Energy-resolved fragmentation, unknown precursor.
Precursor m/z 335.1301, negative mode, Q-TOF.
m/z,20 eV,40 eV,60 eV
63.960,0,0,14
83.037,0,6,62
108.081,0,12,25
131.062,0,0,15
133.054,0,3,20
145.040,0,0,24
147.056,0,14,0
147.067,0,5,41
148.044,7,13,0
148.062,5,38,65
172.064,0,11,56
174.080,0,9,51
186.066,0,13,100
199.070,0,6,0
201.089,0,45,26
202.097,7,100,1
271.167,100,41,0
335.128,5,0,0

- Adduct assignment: [M-H]-
- Formula: C14H20N6O2S
- Connectivity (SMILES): Cc1cc(N2CC(S(=O)(=O)NC3CCCC3)C2)n2ncnc2n1
